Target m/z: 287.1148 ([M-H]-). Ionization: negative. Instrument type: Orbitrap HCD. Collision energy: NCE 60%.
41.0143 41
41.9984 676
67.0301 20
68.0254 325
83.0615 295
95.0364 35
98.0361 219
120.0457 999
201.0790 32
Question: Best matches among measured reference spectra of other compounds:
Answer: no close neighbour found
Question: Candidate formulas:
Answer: C14H16N4O3 (-0.6 ppm), C13H24Cl2F2 (-0.8 ppm), C9H19F3N4OS (-3.8 ppm); 16 CHNOPSFCl formulas within 5 ppm
Question: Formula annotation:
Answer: C14H16N4O3
Question: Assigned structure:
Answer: CC(C)n1ncnc1CNC(=O)c1cccc(C(=O)O)c1
